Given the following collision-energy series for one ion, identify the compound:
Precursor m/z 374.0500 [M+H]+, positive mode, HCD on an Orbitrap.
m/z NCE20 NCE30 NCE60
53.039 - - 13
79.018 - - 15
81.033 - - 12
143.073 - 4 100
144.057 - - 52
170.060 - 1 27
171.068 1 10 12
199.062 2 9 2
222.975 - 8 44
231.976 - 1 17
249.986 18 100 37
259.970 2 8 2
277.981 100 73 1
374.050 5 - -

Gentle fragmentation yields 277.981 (C12H9BrNO2+) as the main ion, while stronger fragmentation makes 143.073 (C10H9N+) the main ion.
Main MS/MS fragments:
277.981 C12H9BrNO2+, 249.986 C11H9BrNO+, 231.976 C11H7BrN+, 171.068 C11H9NO+, 170.060 C11H8NO+, 143.073 C10H9N+, 81.033 C5H5O+, 79.018 C5H3O+
Chemical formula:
C17H16BrN3O2
Translate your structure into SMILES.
o1c(Cn2nc(C)cc2C)ccc1C(=O)Nc1cccc(Br)c1
